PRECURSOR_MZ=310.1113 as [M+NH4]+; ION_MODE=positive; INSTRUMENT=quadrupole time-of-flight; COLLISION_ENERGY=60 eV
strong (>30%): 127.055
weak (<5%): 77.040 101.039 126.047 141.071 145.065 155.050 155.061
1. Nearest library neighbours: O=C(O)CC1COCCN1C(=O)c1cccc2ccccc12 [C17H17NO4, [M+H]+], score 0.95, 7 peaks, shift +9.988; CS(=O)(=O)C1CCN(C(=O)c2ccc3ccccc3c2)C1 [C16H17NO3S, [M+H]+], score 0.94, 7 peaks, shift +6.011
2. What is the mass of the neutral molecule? 292.0769
3. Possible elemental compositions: C15H16O4S (+1.9 ppm), C10H14ClF5N2 (+3.1 ppm), C8H19ClFN2O4P (+6.8 ppm), C7H12F4N4O4 (-6.8 ppm); 44 CHNOPSFCl formulas within 10 ppm
4. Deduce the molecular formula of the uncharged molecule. C15H16O4S
5. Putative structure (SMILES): CCCC(C(=O)O)S(=O)(=O)c1ccc2ccccc2c1
